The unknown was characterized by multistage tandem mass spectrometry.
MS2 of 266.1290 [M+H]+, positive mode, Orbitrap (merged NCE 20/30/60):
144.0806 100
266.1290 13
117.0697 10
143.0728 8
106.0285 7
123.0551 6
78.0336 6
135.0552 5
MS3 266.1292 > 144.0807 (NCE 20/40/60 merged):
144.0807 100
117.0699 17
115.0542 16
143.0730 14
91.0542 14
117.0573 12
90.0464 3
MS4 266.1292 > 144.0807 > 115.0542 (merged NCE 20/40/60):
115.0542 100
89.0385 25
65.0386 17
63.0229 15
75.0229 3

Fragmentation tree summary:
C16H16N3O+ -(C6H6N2O)-> C10H10N+ -(CH3N)-> C9H7+
State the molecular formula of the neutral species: C16H15N3O. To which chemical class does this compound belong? Organoheterocyclic compounds > Indoles and derivatives > Indoles. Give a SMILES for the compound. O=C(NCCc1c[nH]c2ccccc12)c1cccnc1. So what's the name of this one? Nicotredole.
